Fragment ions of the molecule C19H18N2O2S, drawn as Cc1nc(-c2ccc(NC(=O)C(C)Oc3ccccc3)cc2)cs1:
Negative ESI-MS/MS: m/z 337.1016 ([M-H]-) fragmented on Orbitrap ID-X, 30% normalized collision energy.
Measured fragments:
质荷比;相对强度
93.0340;929
190.0326;489
265.0796;999
